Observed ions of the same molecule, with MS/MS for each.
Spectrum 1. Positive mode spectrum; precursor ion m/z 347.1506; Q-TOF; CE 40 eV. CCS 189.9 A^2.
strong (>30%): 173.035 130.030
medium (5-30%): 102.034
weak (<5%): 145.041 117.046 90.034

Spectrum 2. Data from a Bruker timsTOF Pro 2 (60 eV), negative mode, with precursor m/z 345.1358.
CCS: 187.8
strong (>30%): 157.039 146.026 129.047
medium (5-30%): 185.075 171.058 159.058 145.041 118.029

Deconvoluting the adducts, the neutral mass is 346.1433 from 347.1506 as [M+H]+, 346.1431 from 345.1358 as [M-H]-.
{"formula": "C20H18N4O2", "fragments": "from the [M-H]- precursor, 185.075 C11H9N2O-, 171.058 C10H7N2O-, 159.058 C9H7N2O-, 145.041 C8H5N2O-, 129.047 C8H5N2-", "smiles": "CC(C)c1noc(-c2ccccc2C(=O)Nc2ccc(CC#N)cc2)n1"}
